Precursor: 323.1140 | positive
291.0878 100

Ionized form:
[M+H]+
Possible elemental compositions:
C16H22Cl2F2 (+0.2 ppm), C17H14N4O3 (+0.4 ppm), C10H20F2O9 (-2.5 ppm); 31 CHNOPSFCl formulas within 5 ppm
Proposed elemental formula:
C17H14N4O3
Structural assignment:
COC(=O)c1ccccc1NC(=O)c1ncn(-c2ccccc2)n1
Instrument:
Orbitrap ID-X
Collision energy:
20% (normalized)
